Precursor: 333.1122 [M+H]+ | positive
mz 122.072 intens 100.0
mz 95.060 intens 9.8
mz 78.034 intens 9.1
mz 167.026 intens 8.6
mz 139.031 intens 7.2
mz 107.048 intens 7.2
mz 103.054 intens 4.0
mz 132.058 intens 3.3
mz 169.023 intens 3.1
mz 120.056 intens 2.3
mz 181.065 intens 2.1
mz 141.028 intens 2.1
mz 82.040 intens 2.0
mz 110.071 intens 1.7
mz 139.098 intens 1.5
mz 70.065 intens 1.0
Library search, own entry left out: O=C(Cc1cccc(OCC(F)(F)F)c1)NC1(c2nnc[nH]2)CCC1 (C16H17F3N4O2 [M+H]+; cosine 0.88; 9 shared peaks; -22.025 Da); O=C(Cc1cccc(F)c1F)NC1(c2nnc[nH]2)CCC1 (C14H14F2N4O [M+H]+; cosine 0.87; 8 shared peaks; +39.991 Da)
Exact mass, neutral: 332.1040
Q: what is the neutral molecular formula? C16H17ClN4O2
functional_groups: amide; benzene ring; aryl chloride
Can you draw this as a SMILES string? O=C(NC1(c2nnc[nH]2)CCC1)C1COc2ccc(Cl)cc2C1
Instrument: Bruker timsTOF Pro 2
Energy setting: 40 eV
CCS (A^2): 174.4
